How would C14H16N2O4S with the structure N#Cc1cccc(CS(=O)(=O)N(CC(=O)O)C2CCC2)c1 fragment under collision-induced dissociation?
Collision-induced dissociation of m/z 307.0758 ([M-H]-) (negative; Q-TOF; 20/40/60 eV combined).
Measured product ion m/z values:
-----
79.958[0.08] "O3S-"
80.965[0.03]
100.040[0.06] "C4H6NO2-"
102.035[0.12] "C7H4N-"
116.050[0.75] "C8H6N-"
128.072[0.49] "C6H10NO2-"
160.041[0.29]
179.005[0.04] "C8H5NO2S-"
180.013[0.17] "C8H6NO2S-"
199.088[0.03]
225.104[0.11]
227.120[0.49]
249.070[0.02] "C12H13N2O2S-"
263.087[0.13] "C13H15N2O2S-"
279.045[0.03] "C12H11N2O4S-"
307.077[1.00] "C14H15N2O4S-"
-----
